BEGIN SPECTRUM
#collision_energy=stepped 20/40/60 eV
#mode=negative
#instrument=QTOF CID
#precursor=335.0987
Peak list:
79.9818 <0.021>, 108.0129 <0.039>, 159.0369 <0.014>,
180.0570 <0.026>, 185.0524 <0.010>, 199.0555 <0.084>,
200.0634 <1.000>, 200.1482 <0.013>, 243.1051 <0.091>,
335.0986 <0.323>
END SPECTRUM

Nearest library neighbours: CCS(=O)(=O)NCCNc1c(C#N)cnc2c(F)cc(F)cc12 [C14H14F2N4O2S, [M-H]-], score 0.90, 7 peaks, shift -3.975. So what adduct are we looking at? [M-H]-. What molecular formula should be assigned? C15H17FN4O2S. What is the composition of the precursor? C15H16FN4O2S-. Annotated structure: CCS(=O)(=O)NCCNc1c(C#N)cnc2c(C)cc(F)cc12.
